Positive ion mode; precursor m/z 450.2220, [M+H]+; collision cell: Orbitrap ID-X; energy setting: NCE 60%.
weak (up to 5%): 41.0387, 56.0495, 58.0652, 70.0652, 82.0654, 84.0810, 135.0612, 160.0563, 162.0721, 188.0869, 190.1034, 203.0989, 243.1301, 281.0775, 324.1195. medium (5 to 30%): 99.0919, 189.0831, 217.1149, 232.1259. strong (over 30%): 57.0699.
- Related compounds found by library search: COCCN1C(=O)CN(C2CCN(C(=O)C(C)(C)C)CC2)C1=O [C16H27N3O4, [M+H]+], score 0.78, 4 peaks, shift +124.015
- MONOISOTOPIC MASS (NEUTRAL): 449.2148
- So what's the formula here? C23H32FN3O3S
- Precursor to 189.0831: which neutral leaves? C12H23NO3S
- Diagnostic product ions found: 57.0699 = butyl cation
- Molecule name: 1-{4-[5-(4-FLUOROPHENYL)-4-METHYL-1,1-DIOXIDO-3-ISOTHIAZOLYL]-1,4-DIAZEPAN-1-YL}-2-PROPYL-1-PENTANONE
- Write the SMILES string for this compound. N1=C(N2CCCN(C(=O)C(CCC)CCC)CC2)C(C)=C(c2ccc(F)cc2)S1(=O)=O
